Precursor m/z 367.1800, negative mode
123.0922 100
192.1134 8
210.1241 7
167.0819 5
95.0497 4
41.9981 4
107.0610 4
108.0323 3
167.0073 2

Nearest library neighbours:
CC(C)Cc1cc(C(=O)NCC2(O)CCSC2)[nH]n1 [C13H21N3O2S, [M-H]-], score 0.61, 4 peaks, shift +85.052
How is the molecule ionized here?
[M-H]-
Formulas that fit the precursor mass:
C16H32O7S (+1.1 ppm), C17H28N4O3S (-2.5 ppm), C18H34Cl2O3 (-3.3 ppm); 27 CHNOPSFCl formulas within 5 ppm
From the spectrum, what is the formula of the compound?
C17H28N4O3S
What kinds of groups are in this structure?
amide, morpholine, imidazole
Give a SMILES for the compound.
CN=S1(=O)CCC2(CC1)CN(C(=O)c1nc[nH]c1C(C)(C)C)CCO2
MS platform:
Orbitrap ID-X
Energy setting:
NCE 60%
